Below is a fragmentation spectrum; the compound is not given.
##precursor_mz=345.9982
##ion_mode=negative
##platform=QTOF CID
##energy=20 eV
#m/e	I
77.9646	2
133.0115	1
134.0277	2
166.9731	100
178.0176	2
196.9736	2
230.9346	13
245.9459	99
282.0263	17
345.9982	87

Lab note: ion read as [M-H]-, so M = 345.9982 + 1.0073 = 347.0055 Da.
Of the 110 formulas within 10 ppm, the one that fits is C13H14ClNO4S2 (+0.6 ppm, RDBE 7).
Observed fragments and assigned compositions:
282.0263 C12H12NO3S2-, loss of CHClO
245.9459 C8H5ClNO2S2-, loss of C5H8O2
230.9346 C8H4ClO2S2-, loss of C5H9NO2
166.9731 C8H4ClS-, loss of C5H9NO4S
Identified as 2-(3-chloro-1-benzothiophene-2-sulfonamido)pentanoic acid (C13H14ClNO4S2); SMILES: CCCC(NS(=O)(=O)c1sc2ccccc2c1Cl)C(=O)O
